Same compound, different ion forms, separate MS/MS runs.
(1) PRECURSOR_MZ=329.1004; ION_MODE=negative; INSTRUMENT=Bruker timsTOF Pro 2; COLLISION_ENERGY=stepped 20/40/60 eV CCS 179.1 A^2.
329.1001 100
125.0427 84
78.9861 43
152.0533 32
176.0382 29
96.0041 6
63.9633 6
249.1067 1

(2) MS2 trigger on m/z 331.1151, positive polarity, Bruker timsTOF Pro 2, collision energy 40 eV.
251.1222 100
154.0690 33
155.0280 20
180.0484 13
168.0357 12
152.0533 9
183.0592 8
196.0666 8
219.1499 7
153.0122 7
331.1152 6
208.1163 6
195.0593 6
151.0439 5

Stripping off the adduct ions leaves 330.1077 from 329.1004 as [M-H]-; 330.1078 from 331.1151 as [M+H]+.
{"formula": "C14H22N2O3S2", "fragments": "from the [M-H]- precursor, 176.0382 C6H10NO3S-; 152.0533 C8H10NS-; 96.0041 C5H4S-; 78.9861 CH3O2S-; 63.9633 O2S-", "smiles": "CC(C)(CNC(=O)c1scnc1C1CCCC1)S(C)(=O)=O"}
